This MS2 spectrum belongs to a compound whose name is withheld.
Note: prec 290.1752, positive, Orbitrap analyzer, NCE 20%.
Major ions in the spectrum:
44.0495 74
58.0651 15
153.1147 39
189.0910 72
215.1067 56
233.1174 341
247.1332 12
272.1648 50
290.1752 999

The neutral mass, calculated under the [M+H]+ assumption, is 290.1752 - 1.0073 = 289.1679 Da.
How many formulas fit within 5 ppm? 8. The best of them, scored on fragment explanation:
C17H23NO3 +0.4 ppm, 100%
C7H21F2N7O3 +1.8 ppm, 98%
C10H23N7OS -1.9 ppm, 81%
Tie-break: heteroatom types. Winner C17H23NO3 (+0.4 ppm, RDBE 7); runner-up C7H21F2N7O3 needs more element kinds.
Which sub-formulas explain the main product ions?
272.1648 C17H22NO2+, loss of water (H2O)
233.1174 C14H17O3+, loss of C3H7N
215.1067 C14H15O2+, loss of C3H9NO
189.0910 C12H13O2+, loss of C5H11NO
44.0495 C2H6N+, loss of C15H18O3
Parts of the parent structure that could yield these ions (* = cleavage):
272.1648 *C1CCC23CCN(C)Cc4ccc(OC)c(c42)OC3C1
State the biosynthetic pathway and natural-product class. Alkaloids > Tyrosine alkaloids
Most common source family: Amaryllidaceae
Our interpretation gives Lycoramine (C17H23NO3): COc1ccc2c3c1OC1CC(O)CCC31CCN(C)C2
